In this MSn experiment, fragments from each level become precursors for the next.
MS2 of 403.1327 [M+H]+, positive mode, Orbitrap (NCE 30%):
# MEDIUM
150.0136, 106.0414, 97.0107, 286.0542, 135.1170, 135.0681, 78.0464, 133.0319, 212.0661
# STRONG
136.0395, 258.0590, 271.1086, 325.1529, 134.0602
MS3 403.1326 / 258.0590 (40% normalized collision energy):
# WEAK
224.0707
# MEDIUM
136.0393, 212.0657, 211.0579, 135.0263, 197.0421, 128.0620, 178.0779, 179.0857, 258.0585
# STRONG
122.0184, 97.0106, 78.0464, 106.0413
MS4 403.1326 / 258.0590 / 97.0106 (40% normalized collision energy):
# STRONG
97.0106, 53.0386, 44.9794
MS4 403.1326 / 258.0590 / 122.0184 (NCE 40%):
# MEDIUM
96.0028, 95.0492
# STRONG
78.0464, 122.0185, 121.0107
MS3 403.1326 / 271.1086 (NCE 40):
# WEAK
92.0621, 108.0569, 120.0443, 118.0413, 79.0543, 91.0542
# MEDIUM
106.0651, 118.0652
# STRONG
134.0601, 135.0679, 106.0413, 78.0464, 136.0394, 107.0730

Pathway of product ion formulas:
C20H23N2O5S+, minus C6H11NO3 gives C14H12NO2S+, minus C9H7NO2 gives C5H5S+
C20H23N2O5S+, minus C6H11NO3 gives C14H12NO2S+, minus C7H6NO2 gives C7H6S+
C20H23N2O5S+, minus C5H8O2S gives C15H15N2O3+
{"formula": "C20H22N2O5S", "smiles": "CCOC(=O)C1CSC(Cc2ccc(OCc3ccc([N+](=O)[O-])cc3)cc2)N1"}
